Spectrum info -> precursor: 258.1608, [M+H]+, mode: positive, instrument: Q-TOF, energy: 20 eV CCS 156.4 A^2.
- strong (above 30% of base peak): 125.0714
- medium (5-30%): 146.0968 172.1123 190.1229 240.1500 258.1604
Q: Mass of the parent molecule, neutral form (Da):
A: 257.1528
Q: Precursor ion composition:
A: C15H20N3O+
Q: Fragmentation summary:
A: 172.1123 C12H14N+, 146.0968 C10H12N+, 125.0714 C6H9N2O+
Q: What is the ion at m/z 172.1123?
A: C12H14N+
Q: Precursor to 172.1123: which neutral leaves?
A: C3H6N2O
Q: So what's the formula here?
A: C15H19N3O
Q: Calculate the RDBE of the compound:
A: 8
Q: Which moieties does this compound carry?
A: alcohol; aniline nitrogen; benzene ring; pyrazole
Q: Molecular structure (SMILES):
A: CC1CN(CC(O)Cn2cccn2)c2ccccc21
